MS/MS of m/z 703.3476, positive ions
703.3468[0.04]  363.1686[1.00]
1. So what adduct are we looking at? [2M+Na]+
2. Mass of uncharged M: 340.1787
3. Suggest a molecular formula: C20H24N2O3
4. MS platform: Bruker timsTOF Pro 2
5. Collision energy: 20/40/60 eV combined
6. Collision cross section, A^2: 263.3
